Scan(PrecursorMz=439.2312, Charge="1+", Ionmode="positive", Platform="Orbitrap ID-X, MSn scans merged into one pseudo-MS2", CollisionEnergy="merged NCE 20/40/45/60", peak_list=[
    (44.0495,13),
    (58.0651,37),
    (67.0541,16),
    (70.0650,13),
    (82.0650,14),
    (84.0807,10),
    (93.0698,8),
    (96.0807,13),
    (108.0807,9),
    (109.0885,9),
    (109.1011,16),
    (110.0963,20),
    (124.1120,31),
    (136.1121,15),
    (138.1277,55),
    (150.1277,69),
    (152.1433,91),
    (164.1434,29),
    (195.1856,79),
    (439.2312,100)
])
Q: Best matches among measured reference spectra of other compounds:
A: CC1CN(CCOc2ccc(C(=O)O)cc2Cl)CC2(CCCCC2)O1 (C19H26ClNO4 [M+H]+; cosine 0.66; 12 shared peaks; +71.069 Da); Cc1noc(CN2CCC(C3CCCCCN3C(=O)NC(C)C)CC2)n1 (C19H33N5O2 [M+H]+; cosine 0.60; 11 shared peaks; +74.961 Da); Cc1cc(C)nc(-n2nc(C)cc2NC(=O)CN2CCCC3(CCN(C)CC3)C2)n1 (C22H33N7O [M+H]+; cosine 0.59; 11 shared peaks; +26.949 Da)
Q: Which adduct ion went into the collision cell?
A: [M+H]+
Q: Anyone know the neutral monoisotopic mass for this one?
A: 438.2243
Q: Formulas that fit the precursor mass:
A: C22H37F3OS2 (+0.3 ppm), C22H29F3N4O2 (-0.8 ppm), C19H36ClFN4O2S (+1.8 ppm), C15H34F3N4O5P (+4.6 ppm); 61 CHNOPSFCl formulas within 5 ppm
Q: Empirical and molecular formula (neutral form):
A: C22H29F3N4O2
Q: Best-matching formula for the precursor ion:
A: C22H30F3N4O2+
Q: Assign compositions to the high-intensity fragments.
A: 195.1856 C12H23N2+; 152.1433 C10H18N+; 150.1277 C10H16N+; 138.1277 C9H16N+; 58.0651 C3H8N+
Q: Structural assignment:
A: CC(C(=O)N1CC(=O)Nc2cc(C(F)(F)F)ccc21)N1CCCC2(CCN(C)CC2)C1
